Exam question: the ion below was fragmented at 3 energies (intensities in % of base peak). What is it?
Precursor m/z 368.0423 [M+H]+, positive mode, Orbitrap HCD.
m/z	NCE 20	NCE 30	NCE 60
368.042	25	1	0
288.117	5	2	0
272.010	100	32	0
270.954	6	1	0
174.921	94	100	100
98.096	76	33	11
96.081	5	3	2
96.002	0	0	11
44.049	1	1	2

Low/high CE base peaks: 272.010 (C11H15BrNS+) / 174.921 (C5H4BrS+).
formula	C15H18BrN3OS
smiles	Brc1ccc(CN2CCCC(COc3ncccn3)C2)s1
